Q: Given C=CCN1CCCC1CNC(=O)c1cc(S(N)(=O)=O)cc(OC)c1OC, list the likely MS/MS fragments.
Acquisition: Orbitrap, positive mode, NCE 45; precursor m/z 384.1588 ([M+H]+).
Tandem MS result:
small [<5%] at m/z 55.0540 [C4H7+],84.0804 [C5H10N+],96.0805 [C6H10N+].
medium [5-30%] at m/z 70.0648 [C4H8N+],82.0648 [C5H8N+],110.0961 [C7H12N+].
large [>30%] at m/z 124.1118 [C8H14N+],244.0279 [C9H10NO5S+].
